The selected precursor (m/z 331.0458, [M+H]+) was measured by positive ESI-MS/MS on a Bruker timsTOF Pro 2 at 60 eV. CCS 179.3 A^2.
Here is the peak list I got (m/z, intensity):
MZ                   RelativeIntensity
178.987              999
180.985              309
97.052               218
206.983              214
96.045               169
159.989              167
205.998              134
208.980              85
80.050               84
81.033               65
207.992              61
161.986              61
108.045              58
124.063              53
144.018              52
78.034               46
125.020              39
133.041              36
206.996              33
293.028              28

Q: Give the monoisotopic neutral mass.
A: 330.0383
Q: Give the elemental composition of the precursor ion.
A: C14H11ClF3N2O2+
Q: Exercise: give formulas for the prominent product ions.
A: 206.983 C8H3ClF3O+; 205.998 C8H4ClF3N+; 178.987 C7H3ClF3+; 144.018 C7H3F3+; 124.063 C6H8N2O+; 108.045 C6H6NO+; 96.045 C5H6NO+; 80.050 C5H6N+
Q: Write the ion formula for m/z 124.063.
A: C6H8N2O+
Q: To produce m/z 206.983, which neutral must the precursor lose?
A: C6H8N2O
Q: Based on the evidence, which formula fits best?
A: C14H10ClF3N2O2
Q: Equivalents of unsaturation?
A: 9
Q: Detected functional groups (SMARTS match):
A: amide, benzene ring, pyridine, trifluoromethyl, aryl chloride
Q: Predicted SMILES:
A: Cc1cc(NC(=O)c2cc(Cl)cc(C(F)(F)F)c2)c[nH]c1=O
Q: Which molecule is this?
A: 3-chloro-N-(5-methyl-6-oxo-1,6-dihydropyridin-3-yl)-5-(trifluoromethyl)benzamide
